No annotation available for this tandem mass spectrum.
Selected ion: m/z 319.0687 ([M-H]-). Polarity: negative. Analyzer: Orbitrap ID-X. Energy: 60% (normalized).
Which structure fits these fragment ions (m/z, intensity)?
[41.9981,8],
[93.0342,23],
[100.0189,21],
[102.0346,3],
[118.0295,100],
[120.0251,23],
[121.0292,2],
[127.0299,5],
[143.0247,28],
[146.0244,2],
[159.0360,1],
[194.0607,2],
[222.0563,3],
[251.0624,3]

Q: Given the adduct [M-H]-, what is the neutral mass? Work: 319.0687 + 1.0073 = 320.0760 Da.
Considering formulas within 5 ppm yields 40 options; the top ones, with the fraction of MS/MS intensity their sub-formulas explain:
C12H18FN2O3PS 0.0 ppm, 100%
C19H10F2N2O -0.4 ppm, 97%
C11H14F2N4O3S +1.6 ppm, 99%
C15H17N2O2PS +3.6 ppm, 99%
C16H11F3N2O2 -4.0 ppm, 100%
Coverage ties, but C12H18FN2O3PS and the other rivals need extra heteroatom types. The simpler C16H11F3N2O2 is right (-4.0 ppm; RDBE 11).
MS2 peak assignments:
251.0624 C15H8FN2O-, loss of CH2F2O
127.0299 C8H3N2-, loss of C8H7F3O2
120.0251 C7H3FN-, loss of C9H7F2NO2
118.0295 C7H4NO-, loss of C9H6F3NO
102.0346 C7H4N-, loss of C9H6F3NO2
100.0189 C7H2N-, loss of C9H8F3NO2
93.0342 C6H5O-, loss of C10H5F3N2O
41.9981 CNO-, loss of C15H10F3NO; cyanate
Fragmentation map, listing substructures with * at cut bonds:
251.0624 *c1ccccc1C(=O)NCc1ccc(C#N)cc1F
127.0299 *NCc1ccc(C#N)cc1*
120.0251 *c1ccc(C#N)cc1F
118.0295 *NC(=O)c1ccccc1*
Annotation: N#Cc1ccc(CNC(=O)c2ccccc2OC(F)F)c(F)c1, C16H11F3N2O2
